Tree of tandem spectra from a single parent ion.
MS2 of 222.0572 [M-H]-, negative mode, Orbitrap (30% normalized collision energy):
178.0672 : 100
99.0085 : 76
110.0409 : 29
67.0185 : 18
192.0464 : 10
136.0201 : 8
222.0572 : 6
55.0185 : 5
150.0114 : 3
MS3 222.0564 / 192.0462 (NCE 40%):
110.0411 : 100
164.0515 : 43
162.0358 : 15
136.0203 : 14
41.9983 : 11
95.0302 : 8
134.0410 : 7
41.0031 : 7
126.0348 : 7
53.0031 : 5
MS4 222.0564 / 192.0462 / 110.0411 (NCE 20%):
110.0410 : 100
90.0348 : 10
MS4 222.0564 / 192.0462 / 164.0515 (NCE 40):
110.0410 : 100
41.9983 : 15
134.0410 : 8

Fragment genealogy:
C11H9FNO3-, minus CH2O gives C10H7FNO2-, minus C4H2O2 gives C6H5FN-
C11H9FNO3-, minus CH2O gives C10H7FNO2-, minus CO gives C9H7FNO-
- Which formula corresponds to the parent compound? C11H10FNO3
- Structure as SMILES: c1(F)ccc(N2CC(C(=O)O)CC2=O)cc1
